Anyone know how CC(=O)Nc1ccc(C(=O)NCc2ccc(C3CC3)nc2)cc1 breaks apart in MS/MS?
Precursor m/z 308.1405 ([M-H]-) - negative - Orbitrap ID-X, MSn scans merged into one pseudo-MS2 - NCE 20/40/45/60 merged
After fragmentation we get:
high (over 30%): [92.0505 [C6H6N-], 134.0610 [C8H8NO-], 266.1296 [C16H16N3O-], 308.1402 [C18H18N3O2-]]
mid (5 to 30%): [41.9983 [CNO-], 133.0528 [C8H7NO-], 134.0485 [C7H6N2O-], 135.0560 [C7H7N2O-]]
